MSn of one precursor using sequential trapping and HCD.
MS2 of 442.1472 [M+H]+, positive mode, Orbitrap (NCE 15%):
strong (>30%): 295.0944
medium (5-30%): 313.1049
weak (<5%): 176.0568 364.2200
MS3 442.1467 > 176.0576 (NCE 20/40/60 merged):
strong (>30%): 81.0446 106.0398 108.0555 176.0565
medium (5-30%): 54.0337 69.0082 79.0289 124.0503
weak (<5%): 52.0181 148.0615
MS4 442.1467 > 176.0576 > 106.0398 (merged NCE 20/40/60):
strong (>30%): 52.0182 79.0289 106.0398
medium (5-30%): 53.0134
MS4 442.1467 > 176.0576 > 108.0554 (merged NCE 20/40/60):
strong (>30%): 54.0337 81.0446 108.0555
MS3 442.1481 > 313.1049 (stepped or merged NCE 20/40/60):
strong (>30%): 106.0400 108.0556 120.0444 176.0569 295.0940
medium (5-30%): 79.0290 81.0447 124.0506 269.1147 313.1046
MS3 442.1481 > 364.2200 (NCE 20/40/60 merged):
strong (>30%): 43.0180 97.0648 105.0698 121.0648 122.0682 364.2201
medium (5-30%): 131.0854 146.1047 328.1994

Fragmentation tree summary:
C19H20N7O6+ -(C12H14N2O5)-> C7H6N5O+
Formula: C19H19N7O6
Np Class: Alkaloids / Pseudoalkaloids / pteridine alkaloids
Smiles: Nc1nc(=O)c2nc(CNc3ccc(C(=O)NC(CCC(=O)O)C(=O)O)cc3)cnc2[nH]1
Name: 2-((4-((2-Amino-4-Oxo-1H-Pteridin-6-Yl)Methylamino)Benzoyl)Amino)Pentanedioic Acid
